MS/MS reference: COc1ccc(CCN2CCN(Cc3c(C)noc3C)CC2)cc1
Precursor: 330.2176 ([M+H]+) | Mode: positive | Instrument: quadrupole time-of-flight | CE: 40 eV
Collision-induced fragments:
m/z & Intensity & Ion \\
221.166 & 73 & C13H21N2O+ \\
219.149 & 31 & C13H19N2O+ \\
135.081 & 1000 & C9H11O+ \\
120.058 & 30 &  \\
110.060 & 635 & C6H8NO+ \\
105.070 & 153 & C8H9+ \\
103.055 & 27 & C8H7+ \\
99.092 & 91 & C5H11N2+ \\
79.054 & 26 & C6H7+ \\
68.049 & 475 & C4H6N+ \\
Ion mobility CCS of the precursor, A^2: 185.0
